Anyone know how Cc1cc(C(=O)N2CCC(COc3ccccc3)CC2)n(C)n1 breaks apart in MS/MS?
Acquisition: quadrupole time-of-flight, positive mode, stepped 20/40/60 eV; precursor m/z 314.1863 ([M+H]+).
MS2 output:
"mz","intensity [%]","ion"
"77.039","8","C6H5+"
"79.054","4","C6H7+"
"81.045","5","C4H5N2+"
"96.069","3","C5H8N2+"
"98.097","11","C6H12N+"
"107.050","7","C7H7O+"
"109.077","7",""
"123.056","35","C6H7N2O+"
"123.093","18",""
"152.119","15","C8H14N3+"
"314.187","100","C18H24N3O2+"
